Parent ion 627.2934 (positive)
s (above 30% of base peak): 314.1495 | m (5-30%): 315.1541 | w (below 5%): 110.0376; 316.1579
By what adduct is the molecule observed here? [2M+H]+
Molecular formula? C17H19N3O3
Annotate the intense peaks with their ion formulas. 314.1495 C17H20N3O3+
Predicted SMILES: Cn1cc(C(=O)Nc2ccc(OC(=O)C3CCCC3)cc2)cn1
Instrument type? Bruker timsTOF Pro 2
Which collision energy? 20 eV
CCS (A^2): 257.8
